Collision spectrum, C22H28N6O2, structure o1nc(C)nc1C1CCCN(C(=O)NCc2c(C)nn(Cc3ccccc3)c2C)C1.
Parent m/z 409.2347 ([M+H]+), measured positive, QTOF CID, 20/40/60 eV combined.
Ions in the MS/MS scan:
91.055 63
187.123 21
194.093 4
199.124 100
